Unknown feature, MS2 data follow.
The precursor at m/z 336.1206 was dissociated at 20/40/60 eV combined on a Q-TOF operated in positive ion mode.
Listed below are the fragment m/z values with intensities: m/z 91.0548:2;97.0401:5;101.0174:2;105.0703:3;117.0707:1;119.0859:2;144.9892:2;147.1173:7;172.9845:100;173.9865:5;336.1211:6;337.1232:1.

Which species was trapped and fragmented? [M+H]+. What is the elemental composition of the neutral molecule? C16H21N3OS2. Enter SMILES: N(CCc1ccc(C(C)C)cc1)C(=O)CSc1nnc(C)s1. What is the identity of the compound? 2-[(5-methyl-1,3,4-thiadiazol-2-yl)sulfanyl]-N-{2-[4-(propan-2-yl)phenyl]ethyl}acetamide.
